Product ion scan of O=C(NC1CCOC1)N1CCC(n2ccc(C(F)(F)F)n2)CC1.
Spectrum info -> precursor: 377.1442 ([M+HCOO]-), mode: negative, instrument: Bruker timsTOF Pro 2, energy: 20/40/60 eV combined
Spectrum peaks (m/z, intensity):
abundant	331.139 [C14H18F3N4O2-]	135.017 [C4H2F3N2-]
less abundant	218.090 [C9H11F3N3-]
Ion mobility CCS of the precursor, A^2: 185.2
